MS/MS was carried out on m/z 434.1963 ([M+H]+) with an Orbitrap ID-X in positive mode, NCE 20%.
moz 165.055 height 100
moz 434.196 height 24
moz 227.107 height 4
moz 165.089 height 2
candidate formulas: C26H27NO5 (+0.2 ppm), C18H29ClFN5O4 (-0.4 ppm), C11H26ClF6N9 (-3.2 ppm), C16H28FN7O4S (-4.0 ppm), C11H25F6N7O4 (+4.2 ppm); 67 CHNOPSFCl formulas within 5 ppm
formula: C26H27NO5
fragments: 227.107 C15H15O2+; 165.055 C9H9O3+
smiles: COc1ccc(C(=O)N2CCc3cc(OC)c(OC)cc3C2c2ccccc2)cc1OC
